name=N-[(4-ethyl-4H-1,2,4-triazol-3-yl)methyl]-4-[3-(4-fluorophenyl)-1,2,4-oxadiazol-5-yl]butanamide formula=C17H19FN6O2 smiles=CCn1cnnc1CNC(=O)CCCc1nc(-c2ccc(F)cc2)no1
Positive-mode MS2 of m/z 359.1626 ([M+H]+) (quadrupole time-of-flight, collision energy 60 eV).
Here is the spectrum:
# major, > 30 %
98.072 [C4H8N3+] 110.072 [C5H8N3+] 137.052 [C7H6FN2+]
# moderate, 5–30 %
70.040 [C2H4N3+] 82.040 [C3H4N3+] 95.029 [C6H4F+] 99.071 127.098 [C5H11N4+]
CCS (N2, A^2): 180.2
